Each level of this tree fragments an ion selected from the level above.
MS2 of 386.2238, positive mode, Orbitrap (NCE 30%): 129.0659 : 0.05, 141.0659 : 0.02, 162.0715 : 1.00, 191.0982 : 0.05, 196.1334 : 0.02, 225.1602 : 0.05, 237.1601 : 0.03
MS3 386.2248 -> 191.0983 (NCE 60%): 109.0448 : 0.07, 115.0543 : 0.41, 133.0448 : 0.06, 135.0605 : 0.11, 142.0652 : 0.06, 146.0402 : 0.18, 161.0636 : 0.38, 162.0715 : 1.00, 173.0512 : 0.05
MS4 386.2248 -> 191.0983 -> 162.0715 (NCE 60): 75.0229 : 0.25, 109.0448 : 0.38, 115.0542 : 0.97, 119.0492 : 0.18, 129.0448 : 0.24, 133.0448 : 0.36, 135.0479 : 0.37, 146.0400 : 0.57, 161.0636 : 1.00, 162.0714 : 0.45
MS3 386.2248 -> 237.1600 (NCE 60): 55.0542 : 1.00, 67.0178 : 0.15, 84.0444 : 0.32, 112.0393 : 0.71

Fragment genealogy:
C22H29FN3O2+ -(C11H17NO2)-> C11H12FN2+ -(CH3N)-> C10H9FN+
C22H29FN3O2+ -(C9H8FN)-> C13H21N2O2+
adduct	[M+H]+
formula	C22H28FN3O2
smiles	O=C(NC1CCCCCC1)C1CC(=O)N(CCc2c[nH]c3ccc(F)cc23)C1
